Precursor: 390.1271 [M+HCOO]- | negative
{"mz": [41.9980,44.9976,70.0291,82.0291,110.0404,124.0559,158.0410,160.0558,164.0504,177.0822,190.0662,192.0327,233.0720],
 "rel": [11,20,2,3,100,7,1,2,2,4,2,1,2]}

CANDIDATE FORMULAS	C18H17F2N3O2 (0.0 ppm), C11H17F2N9S (-1.9 ppm), C21H19N3S (-3.1 ppm); 35 CHNOPSFCl formulas within 5 ppm
FORMULA	C18H17F2N3O2
PRECURSOR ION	C19H18F2N3O4-
FRAGMENTS	41.9980 CNO-
DIAGNOSTIC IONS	41.9980 = cyanate
SMILES	Cc1cc(N2CCC(NC(=O)Nc3ccc(F)cc3)C2=O)ccc1F
NAME	3-[1-(4-FLUORO-3-METHYLPHENYL)-2-OXOPYRROLIDIN-3-YL]-1-(4-FLUOROPHENYL)UREA
INSTRUMENT	Orbitrap ID-X
COLLISION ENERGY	60% (normalized)
